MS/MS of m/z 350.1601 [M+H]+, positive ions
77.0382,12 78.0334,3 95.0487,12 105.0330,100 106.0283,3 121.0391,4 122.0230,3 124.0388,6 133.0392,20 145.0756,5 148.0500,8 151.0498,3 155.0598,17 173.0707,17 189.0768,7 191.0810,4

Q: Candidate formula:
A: C19H19N5O2
Q: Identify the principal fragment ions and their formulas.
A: 173.0707 C10H9N2O+, 155.0598 C10H7N2+, 105.0330 C7H5O+
Q: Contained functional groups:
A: amide; benzene ring; pyridine; pyrrolidine
Q: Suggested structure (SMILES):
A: c1(C)noc(-c2cccnc2N2CCC(NC(=O)c3ccccc3)C2)n1
Q: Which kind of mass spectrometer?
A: Orbitrap ID-X
Q: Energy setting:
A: 60% (normalized)
